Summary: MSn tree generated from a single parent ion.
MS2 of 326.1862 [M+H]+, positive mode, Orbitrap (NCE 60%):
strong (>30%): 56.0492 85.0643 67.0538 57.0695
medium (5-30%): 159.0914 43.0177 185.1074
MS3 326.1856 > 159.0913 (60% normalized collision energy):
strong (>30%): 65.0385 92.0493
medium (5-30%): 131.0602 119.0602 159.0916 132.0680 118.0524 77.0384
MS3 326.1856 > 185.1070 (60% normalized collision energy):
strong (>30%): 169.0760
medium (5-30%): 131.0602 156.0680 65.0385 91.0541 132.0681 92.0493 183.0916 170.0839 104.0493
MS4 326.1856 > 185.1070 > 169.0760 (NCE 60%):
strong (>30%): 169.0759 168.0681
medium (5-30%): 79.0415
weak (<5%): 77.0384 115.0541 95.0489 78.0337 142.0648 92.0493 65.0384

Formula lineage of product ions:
C19H24N3O2+ -(C9H13NO2)-> C10H11N2+
C19H24N3O2+ -(C7H11NO2)-> C12H13N2+ -(CH4)-> C11H9N2+
{"formula": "C19H23N3O2", "smiles": "O=C(C1CCOCC1)N1CC(n2c(C3CC3)nc3ccccc32)C1"}
